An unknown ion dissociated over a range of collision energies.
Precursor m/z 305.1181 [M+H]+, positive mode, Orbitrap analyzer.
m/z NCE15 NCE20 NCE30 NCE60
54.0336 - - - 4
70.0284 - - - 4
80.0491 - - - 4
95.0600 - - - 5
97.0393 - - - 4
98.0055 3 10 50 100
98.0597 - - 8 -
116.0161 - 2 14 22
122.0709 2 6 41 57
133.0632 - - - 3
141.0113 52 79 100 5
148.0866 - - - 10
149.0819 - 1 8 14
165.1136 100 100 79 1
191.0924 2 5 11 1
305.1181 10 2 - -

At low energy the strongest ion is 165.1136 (C8H13N4+), but at high energy 98.0055 (C4H4NS+) outgrows it.
Composition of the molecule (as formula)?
C13H16N6OS
Top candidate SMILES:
O=C(NCc1nccs1)N1CCN(c2ncccn2)CC1
